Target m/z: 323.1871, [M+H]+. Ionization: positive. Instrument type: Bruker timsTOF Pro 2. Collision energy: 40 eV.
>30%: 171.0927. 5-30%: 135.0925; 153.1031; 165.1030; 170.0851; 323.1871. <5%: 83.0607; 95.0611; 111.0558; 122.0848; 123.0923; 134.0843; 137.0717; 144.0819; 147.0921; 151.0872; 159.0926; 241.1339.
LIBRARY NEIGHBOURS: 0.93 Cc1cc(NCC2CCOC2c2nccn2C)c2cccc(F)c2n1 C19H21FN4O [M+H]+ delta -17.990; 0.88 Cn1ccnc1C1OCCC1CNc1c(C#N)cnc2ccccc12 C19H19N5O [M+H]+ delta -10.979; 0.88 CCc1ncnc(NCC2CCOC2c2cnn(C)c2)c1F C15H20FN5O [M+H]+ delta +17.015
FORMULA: C19H22N4O
PRECURSOR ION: C19H23N4O+
SMILES: Cc1cc(NCC2CCOC2c2nccn2C)c2ccccc2n1
